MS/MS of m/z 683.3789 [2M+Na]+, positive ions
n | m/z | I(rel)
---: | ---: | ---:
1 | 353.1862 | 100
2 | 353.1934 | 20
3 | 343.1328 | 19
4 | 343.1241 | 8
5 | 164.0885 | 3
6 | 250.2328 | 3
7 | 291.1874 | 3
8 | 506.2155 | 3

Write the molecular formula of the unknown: C19H26N2O3
Formula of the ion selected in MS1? C38H52N4NaO6+
What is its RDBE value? 8
Which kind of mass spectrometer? Bruker timsTOF Pro 2
Energy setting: 60 eV
Collision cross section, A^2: 261.3
